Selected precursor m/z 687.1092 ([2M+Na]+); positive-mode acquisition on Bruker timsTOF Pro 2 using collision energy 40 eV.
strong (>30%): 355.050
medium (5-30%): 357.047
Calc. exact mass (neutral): 332.0598. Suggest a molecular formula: C13H17ClN2O4S.
